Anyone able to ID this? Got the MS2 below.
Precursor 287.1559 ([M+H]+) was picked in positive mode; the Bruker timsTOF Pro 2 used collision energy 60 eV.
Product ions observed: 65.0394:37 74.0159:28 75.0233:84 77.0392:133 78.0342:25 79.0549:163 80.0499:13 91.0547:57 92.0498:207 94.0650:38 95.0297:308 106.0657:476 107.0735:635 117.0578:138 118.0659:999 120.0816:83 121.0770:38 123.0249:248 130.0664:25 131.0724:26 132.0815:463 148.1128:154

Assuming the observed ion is [M+H]+, M is 287.1559 - 1.0073 = 286.1486 Da.
Of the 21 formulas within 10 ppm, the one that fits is C17H19FN2O (+1.7 ppm, RDBE 9).
Fragment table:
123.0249 C7H4FO+, loss of C10H16N2
107.0735 C7H9N+, loss of C10H11FNO
95.0297 C6H4F+, loss of C11H16N2O
94.0650 C6H8N+, loss of C11H12FNO
92.0498 C6H6N+, loss of C11H14FNO
91.0547 C7H7+, loss of C10H13FN2O
75.0233 C6H3+, loss of C11H17FN2O
Fragment-to-structure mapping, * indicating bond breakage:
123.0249 *C(=O)c1ccccc1F
107.0735 *C(*)c1ncccc1C
95.0297 *c1ccccc1F
94.0650 *c1ncccc1C
What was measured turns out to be Cc1cccnc1C(NC(=O)c1ccccc1F)C(C)C, i.e. C17H19FN2O.
